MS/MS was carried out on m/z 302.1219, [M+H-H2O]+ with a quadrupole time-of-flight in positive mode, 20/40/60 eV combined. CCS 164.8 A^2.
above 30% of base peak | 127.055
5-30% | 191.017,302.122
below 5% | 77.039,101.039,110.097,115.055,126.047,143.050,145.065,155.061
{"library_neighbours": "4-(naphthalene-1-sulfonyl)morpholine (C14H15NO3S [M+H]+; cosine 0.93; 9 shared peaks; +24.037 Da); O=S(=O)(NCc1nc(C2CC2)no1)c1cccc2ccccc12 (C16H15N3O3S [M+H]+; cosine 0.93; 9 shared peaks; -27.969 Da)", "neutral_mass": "319.1242", "formula": "C17H21NO3S", "precursor_ion": "C17H20NO2S+", "fragments": "191.017 C10H7O2S+, 127.055 C10H7+, 126.047 C10H6+, 77.039 C6H5+", "diagnostic_ions": "77.039 = phenyl", "rdbe": "8", "smiles": "c1ccc(S(=O)(=O)N2CCCC2C(C)(C)O)c2ccccc12", "name": "2-[1-(naphthalene-1-sulfonyl)pyrrolidin-2-yl]propan-2-ol"}
